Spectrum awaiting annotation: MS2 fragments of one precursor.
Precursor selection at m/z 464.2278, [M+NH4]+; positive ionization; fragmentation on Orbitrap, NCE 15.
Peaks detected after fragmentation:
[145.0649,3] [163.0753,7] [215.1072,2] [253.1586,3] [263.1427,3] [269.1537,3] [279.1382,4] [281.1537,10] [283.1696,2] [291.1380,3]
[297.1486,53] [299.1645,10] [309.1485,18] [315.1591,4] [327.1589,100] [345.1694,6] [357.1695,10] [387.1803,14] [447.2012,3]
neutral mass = 446.1941
precursor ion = C24H34NO8+
fragments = 387.1803 C22H27O6+; 357.1695 C21H25O5+; 327.1589 C20H23O4+; 309.1485 C20H21O3+; 299.1645 C19H23O3+; 297.1486 C19H21O3+; 281.1537 C19H21O2+; 163.0753 C10H11O2+
formula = C24H30O8
rdbe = 10
class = Carboxylic acids and derivatives / Dicarboxylic acids and derivatives
np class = Terpenoids; Diterpenoids
groups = ester, ketone, furan, epoxide
smiles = CC(=O)OCC12C(=O)CC(C)C3(CC(c4ccoc4)OC3OC(C)=O)C1CCCC21CO1
name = Gnaphalidin
reported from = Teucrium gnaphalodes
